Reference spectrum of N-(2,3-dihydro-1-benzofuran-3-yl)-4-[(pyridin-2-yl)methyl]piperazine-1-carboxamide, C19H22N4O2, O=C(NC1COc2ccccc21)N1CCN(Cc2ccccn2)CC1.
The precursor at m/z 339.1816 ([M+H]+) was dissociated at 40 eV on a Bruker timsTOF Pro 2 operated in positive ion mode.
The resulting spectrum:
<x>178.1345 176.1188 135.0923 134.0842 121.0766 119.0496 99.0922 94.0654 92.0520 91.0548</x>
<relInt>100 6 26 2 4 20 13 2 6 14</relInt>
<annotation>"C10H16N3+" "C10H14N3+" "C8H11N2+" "C8H10N2+" "C7H9N2+" "C8H7O+" "C5H11N2+" "C6H8N+" "" "C7H7+"</annotation>
